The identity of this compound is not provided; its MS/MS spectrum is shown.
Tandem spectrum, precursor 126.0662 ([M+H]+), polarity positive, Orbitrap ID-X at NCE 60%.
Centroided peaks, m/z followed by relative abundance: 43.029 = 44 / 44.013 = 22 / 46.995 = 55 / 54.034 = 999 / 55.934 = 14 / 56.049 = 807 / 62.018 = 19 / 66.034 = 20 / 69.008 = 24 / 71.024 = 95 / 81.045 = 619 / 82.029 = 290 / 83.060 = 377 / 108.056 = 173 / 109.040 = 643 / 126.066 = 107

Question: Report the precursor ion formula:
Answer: C5H8N3O+
Question: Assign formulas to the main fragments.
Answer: 109.040 C5H5N2O+; 108.056 C5H6N3+; 83.060 C4H7N2+; 81.045 C4H5N2+
Question: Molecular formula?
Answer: C5H7N3O
Question: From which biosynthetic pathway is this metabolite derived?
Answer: Alkaloids / Pseudoalkaloids / pteridine alkaloids
Question: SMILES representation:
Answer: Cc1cnc(=O)[nH]c1N
Question: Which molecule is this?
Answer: 5-Methylcytosine
